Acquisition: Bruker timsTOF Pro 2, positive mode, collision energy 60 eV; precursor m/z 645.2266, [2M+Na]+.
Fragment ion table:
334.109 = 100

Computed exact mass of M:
311.1182
Q: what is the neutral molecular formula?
C16H14FN5O
